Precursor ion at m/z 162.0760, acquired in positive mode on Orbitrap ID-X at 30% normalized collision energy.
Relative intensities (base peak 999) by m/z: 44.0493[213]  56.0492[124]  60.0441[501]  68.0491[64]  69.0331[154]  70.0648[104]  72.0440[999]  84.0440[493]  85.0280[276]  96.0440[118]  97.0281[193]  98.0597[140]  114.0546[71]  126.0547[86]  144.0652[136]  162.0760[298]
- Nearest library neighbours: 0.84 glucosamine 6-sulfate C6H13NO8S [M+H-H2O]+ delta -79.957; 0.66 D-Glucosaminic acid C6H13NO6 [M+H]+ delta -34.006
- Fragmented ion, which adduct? [M+H-H2O]+
- State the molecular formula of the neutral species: C6H13NO5
- formula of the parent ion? C6H12NO4+
- Compound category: Organic oxygen compounds > Organooxygen compounds > Carbohydrates and carbohydrate conjugates
- Biosynthetic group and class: Carbohydrates > Aminosugars and aminoglycosides
- What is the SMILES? NC(C=O)C(O)C(O)C(O)CO
- Structure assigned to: 2-Amino-2-deoxymannose
- Taxa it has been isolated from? Escherichia coli
